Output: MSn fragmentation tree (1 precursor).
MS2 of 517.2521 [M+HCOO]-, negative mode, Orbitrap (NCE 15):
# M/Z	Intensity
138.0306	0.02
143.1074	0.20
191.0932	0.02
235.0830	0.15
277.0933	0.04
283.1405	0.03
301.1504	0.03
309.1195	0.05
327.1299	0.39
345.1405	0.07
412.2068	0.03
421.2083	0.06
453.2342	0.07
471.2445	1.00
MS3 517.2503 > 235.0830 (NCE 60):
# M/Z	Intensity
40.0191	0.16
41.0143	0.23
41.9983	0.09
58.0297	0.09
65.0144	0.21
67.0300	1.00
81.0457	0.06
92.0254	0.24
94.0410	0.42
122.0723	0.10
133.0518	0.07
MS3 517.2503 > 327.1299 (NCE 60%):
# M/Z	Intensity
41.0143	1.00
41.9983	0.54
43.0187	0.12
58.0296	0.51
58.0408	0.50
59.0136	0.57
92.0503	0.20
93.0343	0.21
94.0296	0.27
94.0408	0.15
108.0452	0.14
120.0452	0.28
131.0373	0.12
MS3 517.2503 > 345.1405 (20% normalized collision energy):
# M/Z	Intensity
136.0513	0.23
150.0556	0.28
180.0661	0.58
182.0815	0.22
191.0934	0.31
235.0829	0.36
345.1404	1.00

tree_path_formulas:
C22H37N4O10- -(C12H26O7)-> C10H11N4O3-
C22H37N4O10- -(C9H16O3)-> C13H21N4O7-
Formula: C21H36N4O8
Smiles: CCCCCCCC(=O)OCC(O)C(OC)C1OC(C(=O)O)=CC(N=C(N)N)C1NC(C)=O
Name: Laninamivir octanoate
